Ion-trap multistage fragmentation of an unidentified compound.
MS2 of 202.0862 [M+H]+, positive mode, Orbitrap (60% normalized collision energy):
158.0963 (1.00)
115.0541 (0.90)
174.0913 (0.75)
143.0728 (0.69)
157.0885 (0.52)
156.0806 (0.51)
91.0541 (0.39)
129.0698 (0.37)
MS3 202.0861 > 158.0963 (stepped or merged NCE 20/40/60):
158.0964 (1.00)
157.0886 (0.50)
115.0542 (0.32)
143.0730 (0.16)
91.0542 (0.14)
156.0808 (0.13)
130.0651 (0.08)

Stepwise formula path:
C12H12NO2+ -(CO2)-> C11H12N+
- Chemical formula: C12H11NO2
- SMILES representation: c1(C)c(C)nc2ccccc2c1C(=O)O
- Which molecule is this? 2,3-dimethylquinoline-4-carboxylic acid
